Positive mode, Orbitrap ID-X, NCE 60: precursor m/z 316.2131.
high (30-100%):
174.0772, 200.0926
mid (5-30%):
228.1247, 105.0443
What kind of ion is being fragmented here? [M+H]+. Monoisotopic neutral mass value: 315.2059. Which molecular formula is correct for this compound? C17H25N5O. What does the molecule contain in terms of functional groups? methoxy, pyridine, piperidine. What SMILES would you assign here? C1CC(OC)CCN1c1nnc(-c2ccccn2)n1CC(C)C.
